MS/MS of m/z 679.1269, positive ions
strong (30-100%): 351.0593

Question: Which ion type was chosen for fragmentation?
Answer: [2M+Na]+
Question: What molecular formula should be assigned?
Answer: C14H14F2N2O3S
Question: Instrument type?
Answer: Bruker timsTOF Pro 2
Question: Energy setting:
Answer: stepped 20/40/60 eV
Question: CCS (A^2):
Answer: 224.4
